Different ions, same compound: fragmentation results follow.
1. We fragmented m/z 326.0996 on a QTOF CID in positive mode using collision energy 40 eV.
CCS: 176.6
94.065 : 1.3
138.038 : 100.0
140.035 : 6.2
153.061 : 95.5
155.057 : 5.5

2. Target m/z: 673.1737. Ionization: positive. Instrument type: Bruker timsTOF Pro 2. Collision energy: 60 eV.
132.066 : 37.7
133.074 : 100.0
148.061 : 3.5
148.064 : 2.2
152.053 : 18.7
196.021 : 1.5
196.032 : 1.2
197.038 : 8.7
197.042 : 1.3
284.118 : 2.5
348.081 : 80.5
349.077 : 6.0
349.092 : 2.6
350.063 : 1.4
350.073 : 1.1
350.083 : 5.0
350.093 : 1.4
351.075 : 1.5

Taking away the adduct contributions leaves 325.0923 from 326.0996 as [M+H]+, 325.0922 from 673.1737 as [2M+Na]+.
1. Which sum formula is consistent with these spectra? C14H19N3O2S2
2. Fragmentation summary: from the [2M+Na]+ precursor, 152.053 C8H10NS+; 133.074 C6H10N2Na+
3. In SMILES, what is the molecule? CSc1ccc(N(C)S(=O)(=O)c2cn(C(C)C)cn2)cc1
